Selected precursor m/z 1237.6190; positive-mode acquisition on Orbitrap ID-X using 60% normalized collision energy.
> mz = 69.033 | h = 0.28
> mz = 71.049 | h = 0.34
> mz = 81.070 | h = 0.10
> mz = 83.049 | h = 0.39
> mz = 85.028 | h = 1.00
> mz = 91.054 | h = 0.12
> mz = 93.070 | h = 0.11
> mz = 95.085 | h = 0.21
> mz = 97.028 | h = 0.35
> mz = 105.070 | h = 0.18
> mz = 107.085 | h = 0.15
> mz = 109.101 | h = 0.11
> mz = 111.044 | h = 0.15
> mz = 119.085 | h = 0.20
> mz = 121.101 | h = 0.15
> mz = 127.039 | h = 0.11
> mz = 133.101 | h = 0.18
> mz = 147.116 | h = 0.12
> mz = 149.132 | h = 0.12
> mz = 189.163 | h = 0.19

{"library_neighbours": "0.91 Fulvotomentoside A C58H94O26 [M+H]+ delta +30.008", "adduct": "[M+H]+", "formula": "C59H96O27", "fragments": "127.039 C6H7O3+, 97.028 C5H5O2+, 85.028 C4H5O2+, 81.070 C6H9+, 71.049 C4H7O+, 69.033 C4H5O+", "class": "Lipids and lipid-like molecules / Prenol lipids", "name": "Macranthoidin A", "smiles": "CC1OC(OC2C(OC3CCC4(C)C(CCC5(C)C4CC=C4C6CC(C)(C)CCC6(C(=O)OC6OC(COC7OC(CO)C(O)C(O)C7O)C(O)C(O)C6O)CCC45C)C3(C)CO)OCC(O)C2O)C(O)C(OC2OC(CO)C(O)C(O)C2O)C1O", "main_family": "Caprifoliaceae"}
